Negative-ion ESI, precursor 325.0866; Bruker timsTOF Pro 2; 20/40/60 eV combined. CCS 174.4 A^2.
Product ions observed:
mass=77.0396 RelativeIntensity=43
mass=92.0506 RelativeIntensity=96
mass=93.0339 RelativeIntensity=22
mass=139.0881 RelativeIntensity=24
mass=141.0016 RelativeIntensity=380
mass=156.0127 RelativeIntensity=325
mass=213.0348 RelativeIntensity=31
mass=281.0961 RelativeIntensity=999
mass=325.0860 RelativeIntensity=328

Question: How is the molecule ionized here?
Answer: [M-H]-
Question: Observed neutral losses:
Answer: CO2 (carbon dioxide) to 281.0961
Question: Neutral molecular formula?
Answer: C14H18N2O5S
Question: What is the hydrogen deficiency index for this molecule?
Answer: 7
Question: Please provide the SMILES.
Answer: CCC1CC1NC(=O)CNS(=O)(=O)c1ccc(C(=O)O)cc1
